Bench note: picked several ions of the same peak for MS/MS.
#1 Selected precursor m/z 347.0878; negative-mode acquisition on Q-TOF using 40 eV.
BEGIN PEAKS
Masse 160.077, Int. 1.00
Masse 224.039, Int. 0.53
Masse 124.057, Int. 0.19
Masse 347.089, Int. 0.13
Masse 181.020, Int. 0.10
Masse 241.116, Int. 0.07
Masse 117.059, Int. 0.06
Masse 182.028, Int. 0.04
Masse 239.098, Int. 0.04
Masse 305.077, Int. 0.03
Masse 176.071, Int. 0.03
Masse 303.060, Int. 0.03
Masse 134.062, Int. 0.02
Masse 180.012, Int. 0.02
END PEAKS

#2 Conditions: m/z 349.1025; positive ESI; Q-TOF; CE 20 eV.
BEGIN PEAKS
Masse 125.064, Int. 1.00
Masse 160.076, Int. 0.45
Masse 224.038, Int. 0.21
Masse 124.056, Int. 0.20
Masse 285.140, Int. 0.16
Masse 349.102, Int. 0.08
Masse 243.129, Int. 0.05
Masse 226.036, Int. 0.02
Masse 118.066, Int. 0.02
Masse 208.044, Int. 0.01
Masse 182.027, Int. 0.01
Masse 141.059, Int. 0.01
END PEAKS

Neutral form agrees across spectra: 348.0951 from 347.0878 as [M-H]-; 348.0952 from 349.1025 as [M+H]+.
- Elemental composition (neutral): C17H17FN2O3S
- Product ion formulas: from the [M-H]- precursor, 224.039 C10H10NO3S-, 182.028 C8H8NO2S-, 160.077 C10H10NO-, 124.057 C7H7FN-, 117.059 C8H7N-
- Any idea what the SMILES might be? CC(=O)N1CCc2ccc(S(=O)(=O)Nc3ccc(F)cc3C)cc21
